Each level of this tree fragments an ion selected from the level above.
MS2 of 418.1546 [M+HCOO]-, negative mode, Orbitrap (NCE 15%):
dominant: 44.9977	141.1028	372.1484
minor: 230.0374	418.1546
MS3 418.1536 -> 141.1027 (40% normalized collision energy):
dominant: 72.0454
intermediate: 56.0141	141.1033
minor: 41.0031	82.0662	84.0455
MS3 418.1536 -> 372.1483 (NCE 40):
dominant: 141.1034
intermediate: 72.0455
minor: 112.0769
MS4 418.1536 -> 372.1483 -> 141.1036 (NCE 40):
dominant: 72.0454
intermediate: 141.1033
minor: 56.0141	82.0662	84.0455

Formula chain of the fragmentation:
C21H25ClN3O4- -(C14H12ClNO3)-> C7H13N2O-
C21H25ClN3O4- -(CH2O2)-> C20H23ClN3O2- -(C13H10ClNO)-> C7H13N2O-
formula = C20H24ClN3O2
smiles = CNC(=O)C1CCCN(C(=O)NC(C)c2ccc(Cl)c3ccccc23)C1
